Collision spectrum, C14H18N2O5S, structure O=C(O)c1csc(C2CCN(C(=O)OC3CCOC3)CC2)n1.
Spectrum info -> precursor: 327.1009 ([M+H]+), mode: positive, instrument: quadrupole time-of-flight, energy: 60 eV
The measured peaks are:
INTENSE (> 30 %): m/z 121.077 / 178.034 / 221.039 / 123.015 / 131.061 / 168.012 / 165.048 / 94.066
MODERATE (5–30 %): m/z 104.049 / 132.067 / 123.093 / 119.061 / 239.048 / 150.038 / 137.030 / 138.039 / 148.023 / 139.008 / 167.027 / 120.068
Ion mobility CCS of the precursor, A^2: 166.4
